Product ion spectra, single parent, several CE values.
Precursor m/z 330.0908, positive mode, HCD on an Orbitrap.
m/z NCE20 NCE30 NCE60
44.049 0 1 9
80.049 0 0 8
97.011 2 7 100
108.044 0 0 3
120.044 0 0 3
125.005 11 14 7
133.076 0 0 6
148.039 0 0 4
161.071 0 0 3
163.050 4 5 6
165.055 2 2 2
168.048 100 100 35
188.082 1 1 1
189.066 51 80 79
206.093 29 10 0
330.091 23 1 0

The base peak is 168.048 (C8H10NOS+) when the collision energy is low and 97.011 (C5H5S+) when it is high.
ADDUCT	[M+H]+
FORMULA	C16H15N3O3S
SMILES	O=C(Cc1cccs1)NCCn1nc(-c2ccco2)ccc1=O
